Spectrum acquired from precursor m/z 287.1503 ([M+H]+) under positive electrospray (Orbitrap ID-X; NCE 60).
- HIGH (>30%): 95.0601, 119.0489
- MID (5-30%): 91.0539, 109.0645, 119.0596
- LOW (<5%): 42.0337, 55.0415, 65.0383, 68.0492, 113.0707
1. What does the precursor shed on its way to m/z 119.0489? C7H12N4O
2. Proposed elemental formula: C15H18N4O2
3. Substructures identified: amide, benzene ring, pyrazole
4. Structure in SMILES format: Cc1ccc(C(=O)NCC(=O)NCc2ccn(C)n2)cc1
